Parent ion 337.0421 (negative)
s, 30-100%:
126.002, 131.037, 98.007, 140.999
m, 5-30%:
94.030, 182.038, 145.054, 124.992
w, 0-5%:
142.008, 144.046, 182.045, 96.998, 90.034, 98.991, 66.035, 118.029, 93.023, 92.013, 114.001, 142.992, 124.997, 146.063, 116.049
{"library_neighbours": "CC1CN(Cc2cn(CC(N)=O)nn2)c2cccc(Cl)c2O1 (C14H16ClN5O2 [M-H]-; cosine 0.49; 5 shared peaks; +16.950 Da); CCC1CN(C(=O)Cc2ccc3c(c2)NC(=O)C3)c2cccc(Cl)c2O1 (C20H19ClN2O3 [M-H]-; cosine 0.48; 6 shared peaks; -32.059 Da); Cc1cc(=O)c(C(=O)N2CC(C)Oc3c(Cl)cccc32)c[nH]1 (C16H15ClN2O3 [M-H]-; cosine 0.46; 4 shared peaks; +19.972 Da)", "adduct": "[M-H]-", "neutral_mass": "338.0492", "formula": "C15H15ClN2O3S", "fragments": "126.002 C5H4NOS-; 98.007 C4H4NS-; 94.030 C5H4NO-", "smiles": "Cc1csc(=O)n1CC(=O)N1CC(C)Oc2c(Cl)cccc21", "instrument": "Bruker timsTOF Pro 2", "collision_energy": "60 eV", "ccs": "177.0"}
